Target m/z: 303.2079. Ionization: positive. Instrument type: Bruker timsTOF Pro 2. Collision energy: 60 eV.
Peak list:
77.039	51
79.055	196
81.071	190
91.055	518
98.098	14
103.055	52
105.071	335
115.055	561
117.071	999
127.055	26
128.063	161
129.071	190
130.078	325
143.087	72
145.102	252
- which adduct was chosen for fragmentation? [M+H]+
- Calculate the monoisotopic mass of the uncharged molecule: 302.1994
- Report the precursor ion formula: C18H27N2O2+
- Label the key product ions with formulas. 117.071 C9H9+, 115.055 C9H7+, 91.055 C7H7+
- Annotation, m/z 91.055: C7H7+
- From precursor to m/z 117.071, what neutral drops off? C9H18N2O2
- Class-specific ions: 91.055 = benzyl/tropylium
- Anyone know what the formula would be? C18H26N2O2
- Unsaturation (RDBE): 7
- Does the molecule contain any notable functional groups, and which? alcohol, urea, benzene ring
- Tentative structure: C1c2ccccc2CC1CCNC(=O)NC1CCC(O)CC1
- Known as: 3-[2-(2,3-dihydro-1H-inden-2-yl)ethyl]-1-[(1r,4r)-4-hydroxycyclohexyl]urea
